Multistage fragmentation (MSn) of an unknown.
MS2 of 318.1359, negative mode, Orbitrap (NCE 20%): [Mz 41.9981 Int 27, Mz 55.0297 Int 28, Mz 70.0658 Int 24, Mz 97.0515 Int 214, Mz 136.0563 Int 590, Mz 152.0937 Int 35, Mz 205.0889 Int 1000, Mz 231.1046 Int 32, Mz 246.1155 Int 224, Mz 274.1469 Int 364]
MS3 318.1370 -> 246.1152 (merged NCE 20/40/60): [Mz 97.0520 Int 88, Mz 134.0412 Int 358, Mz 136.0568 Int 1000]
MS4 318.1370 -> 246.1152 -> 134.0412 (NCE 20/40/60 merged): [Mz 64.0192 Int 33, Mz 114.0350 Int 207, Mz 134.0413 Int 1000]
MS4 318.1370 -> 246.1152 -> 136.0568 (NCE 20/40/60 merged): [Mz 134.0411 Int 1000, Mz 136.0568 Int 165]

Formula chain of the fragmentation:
C15H17FN5O2- -(C3H4O2)-> C12H13FN5- -(C4H8N4)-> C8H5FN-
C15H17FN5O2- -(C3H4O2)-> C12H13FN5- -(C4H6N4)-> C8H7FN-
By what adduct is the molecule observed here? [M-H]-. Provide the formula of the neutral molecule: C15H18FN5O2. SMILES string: Cn1cnnc1N1CCN(C(C(=O)O)c2ccc(F)cc2)CC1.
